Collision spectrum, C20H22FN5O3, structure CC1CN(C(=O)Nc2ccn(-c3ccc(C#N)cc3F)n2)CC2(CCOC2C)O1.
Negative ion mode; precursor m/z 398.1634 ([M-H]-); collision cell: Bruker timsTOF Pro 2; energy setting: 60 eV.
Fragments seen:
207.032 56
184.032 100 C10H3FN3-
181.052 94 C10H5N4-
180.044 28
164.026 51 C10H2N3-
156.025 32
139.030 33 C9H3N2-
120.026 20 C7H3FN-
Collision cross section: 203.9
